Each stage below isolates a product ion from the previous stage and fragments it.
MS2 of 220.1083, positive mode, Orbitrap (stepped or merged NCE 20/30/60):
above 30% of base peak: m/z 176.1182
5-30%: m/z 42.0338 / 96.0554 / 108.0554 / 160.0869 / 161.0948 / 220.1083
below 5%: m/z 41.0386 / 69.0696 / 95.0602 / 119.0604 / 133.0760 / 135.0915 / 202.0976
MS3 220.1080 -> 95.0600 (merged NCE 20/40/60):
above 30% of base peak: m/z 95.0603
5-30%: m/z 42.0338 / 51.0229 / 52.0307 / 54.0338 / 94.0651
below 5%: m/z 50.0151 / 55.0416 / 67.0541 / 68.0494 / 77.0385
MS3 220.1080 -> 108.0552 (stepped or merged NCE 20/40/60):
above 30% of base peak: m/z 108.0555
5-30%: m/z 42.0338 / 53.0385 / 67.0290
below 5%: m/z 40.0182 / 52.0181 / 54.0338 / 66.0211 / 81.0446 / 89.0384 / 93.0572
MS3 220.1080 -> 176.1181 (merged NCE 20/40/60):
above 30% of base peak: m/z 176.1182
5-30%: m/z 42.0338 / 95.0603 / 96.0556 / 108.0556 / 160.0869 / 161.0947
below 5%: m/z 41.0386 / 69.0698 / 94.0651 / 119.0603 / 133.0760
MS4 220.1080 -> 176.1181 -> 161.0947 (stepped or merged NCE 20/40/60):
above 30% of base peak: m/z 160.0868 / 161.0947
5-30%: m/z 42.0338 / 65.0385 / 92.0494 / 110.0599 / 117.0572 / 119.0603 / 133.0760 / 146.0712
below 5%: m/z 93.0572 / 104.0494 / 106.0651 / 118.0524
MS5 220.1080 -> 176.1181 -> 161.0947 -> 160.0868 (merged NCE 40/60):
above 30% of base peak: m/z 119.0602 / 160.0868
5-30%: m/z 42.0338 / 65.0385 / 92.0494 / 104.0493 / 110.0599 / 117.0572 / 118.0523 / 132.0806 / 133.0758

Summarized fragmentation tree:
C11H14N3O2+ -(CO2)-> C10H14N3+ -(CH3)-> C9H11N3+ -(H)-> C9H10N3+
PRECURSOR_TYPE:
[M+H]+
Identify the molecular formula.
C11H13N3O2
Compound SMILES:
Cc1cc(C(=O)O)c(C)n1-c1cnn(C)c1
